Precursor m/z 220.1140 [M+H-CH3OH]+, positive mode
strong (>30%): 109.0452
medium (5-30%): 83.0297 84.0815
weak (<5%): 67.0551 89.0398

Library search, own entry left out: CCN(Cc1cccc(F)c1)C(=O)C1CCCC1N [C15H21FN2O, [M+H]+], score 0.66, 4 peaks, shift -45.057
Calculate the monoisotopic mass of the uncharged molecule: 251.1322
What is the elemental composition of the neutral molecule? C14H18FNO2
What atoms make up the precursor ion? C13H15FNO+
Annotate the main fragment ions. 109.0452 C7H6F+; 84.0815 C5H10N+
Diagnostic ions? 109.0452 = fluorobenzyl
Annotated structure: COCC1CCC1NC(=O)Cc1cccc(F)c1
What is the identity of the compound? 2-(3-fluorophenyl)-N-[(1R,2S)-2-(methoxymethyl)cyclobutyl]acetamide
MS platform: Bruker timsTOF Pro 2
Energy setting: 40 eV
Collision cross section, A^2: 146.4
